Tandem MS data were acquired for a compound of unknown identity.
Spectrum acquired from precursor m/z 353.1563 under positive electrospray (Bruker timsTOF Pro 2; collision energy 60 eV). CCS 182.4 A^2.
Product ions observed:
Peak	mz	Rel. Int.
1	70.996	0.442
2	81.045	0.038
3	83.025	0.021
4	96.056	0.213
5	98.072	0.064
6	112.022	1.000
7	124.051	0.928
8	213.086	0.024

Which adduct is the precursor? [M+H]+
Neutral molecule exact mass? 352.1482
Give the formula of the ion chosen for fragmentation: C15H22FN6OS+
Major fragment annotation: 124.051 C5H6N3O+; 112.022 C5H6NS+; 96.056 C4H6N3+
Give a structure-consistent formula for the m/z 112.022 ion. C5H6NS+
Loss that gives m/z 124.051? C10H16FN3S
Molecular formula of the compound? C15H21FN6OS
What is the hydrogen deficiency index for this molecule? 8
What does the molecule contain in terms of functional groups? tertiary amine; urea; pyrrolidine; pyrazole; thiazole
Enter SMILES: Cc1nc(CN2CC(F)CC2CNC(=O)Nc2ccn(C)n2)cs1
